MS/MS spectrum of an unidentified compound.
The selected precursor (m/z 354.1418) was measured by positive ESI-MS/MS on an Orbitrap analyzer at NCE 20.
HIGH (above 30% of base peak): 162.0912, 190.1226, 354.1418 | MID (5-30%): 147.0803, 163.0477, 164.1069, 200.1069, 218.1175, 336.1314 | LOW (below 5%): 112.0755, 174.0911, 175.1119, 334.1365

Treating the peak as [M+H]+ leaves a neutral of 354.1418 - 1.0073 = 353.1345 Da.
Of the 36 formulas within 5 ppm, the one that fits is C17H18F3N3O2 (-1.7 ppm, RDBE 9).
The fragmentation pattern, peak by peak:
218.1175 C13H16NO2+, loss of C4H3F3N2
200.1069 C13H14NO+, loss of C4H5F3N2O
190.1226 C12H16NO+, loss of C5H3F3N2O
164.1069 C10H14NO+, loss of C7H5F3N2O
163.0477 C6H6F3N2+, loss of C11H13NO2
162.0912 C10H12NO+, loss of C7H7F3N2O
147.0803 C10H11O+, loss of C7H8F3N3O
Substructure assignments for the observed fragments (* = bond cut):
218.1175 *C(C)C(=O)N1CCc2cccc(OC)c2C1
190.1226 *c1cccc2c1CN(C(=O)C(*)C)CC2
164.1069 *N1CCc2cccc(OC)c2C1
163.0477 *C(C)n1ccc(C(F)(F)F)n1
The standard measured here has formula C17H18F3N3O2 and structure COc1cccc2c1CN(C(=O)C(C)n1ccc(C(F)(F)F)n1)CC2.
